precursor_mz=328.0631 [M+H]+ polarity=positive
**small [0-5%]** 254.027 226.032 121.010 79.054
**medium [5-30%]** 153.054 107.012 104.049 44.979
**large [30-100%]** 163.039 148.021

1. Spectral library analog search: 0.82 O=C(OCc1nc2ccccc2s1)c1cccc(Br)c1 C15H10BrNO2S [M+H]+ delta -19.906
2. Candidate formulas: C20H10ClN3 (-1.5 ppm), C17H13NO4S (-2.2 ppm), C15H7F2N5O2 (-2.9 ppm); 41 CHNOPSFCl formulas within 5 ppm
3. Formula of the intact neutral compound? C17H13NO4S
4. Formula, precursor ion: C17H14NO4S+
5. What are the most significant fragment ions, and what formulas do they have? 163.039 C9H7O3+; 153.054 C8H9O3+; 148.021 C8H6NS+; 107.012 C6H3O2+; 79.054 C6H7+
6. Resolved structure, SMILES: O=C(OCc1nc2ccccc2s1)c1ccc2c(c1)OCCO2
7. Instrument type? Orbitrap ID-X
8. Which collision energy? NCE 60
